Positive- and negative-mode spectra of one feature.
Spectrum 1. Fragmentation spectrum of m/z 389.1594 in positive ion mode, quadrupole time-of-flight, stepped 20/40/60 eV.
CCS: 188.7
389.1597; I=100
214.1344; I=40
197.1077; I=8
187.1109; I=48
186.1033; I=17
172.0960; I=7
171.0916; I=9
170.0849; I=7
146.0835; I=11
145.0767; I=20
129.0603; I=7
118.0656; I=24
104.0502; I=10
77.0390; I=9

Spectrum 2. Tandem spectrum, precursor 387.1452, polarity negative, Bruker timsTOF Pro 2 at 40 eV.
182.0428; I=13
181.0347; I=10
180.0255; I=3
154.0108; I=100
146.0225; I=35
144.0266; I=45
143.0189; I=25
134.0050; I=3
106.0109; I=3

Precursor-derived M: 388.1521 from 389.1594 as [M+H]+, 388.1525 from 387.1452 as [M-H]-.
{"formula": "C20H19F3N4O", "fragments": "from the [M+H]+ precursor, 77.0390 C6H5+", "smiles": "n1(-c2ccccc2)nc(C)c(NC(C)C(=O)Nc2ccc(F)c(F)c2F)c1C"}
